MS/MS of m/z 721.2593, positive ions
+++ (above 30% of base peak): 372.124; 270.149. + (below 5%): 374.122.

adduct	[2M+Na]+
formula	C18H23NO4S
fragments	372.124 C18H23NNaO4S+; 270.149 C17H20NO2+
smiles	Cc1ccc2c(CC(=O)N3CCCCC3CS(C)(=O)=O)coc2c1
instrument	Bruker timsTOF Pro 2
collision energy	60 eV
ccs	251.8
